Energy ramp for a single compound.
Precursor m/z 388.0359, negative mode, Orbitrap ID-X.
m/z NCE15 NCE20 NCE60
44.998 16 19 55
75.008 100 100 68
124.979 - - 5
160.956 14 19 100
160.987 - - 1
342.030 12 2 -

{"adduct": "[M+HCOO]-", "fragments": "342.030 C15H14Cl2NO4-", "formula": "C15H15Cl2NO4", "smiles": "Cc1ccc(C(O)CNC(=O)COc2ccc(Cl)cc2Cl)o1"}
